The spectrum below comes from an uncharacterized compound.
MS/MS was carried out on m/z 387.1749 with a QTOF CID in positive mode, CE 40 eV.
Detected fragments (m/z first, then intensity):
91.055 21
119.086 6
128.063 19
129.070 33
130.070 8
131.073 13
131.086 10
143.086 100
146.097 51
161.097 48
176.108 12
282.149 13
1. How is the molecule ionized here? [M+H]+
2. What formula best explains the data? C21H26N2O3S
3. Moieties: amide; sulfonamide; benzene ring
4. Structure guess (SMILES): CC(C)Cc1ccccc1C(=O)NCc1ccc(S(=O)(=O)NC2CC2)cc1
